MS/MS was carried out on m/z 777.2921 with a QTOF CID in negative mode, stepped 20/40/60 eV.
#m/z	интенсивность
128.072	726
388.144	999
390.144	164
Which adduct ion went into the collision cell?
[2M-H]-
What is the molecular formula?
C20H24ClN3O3
Give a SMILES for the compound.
n1(-c2ccc(C)c(Cl)c2)nc(C)c(CC(=O)N2CCCCC2C(=O)O)c1C
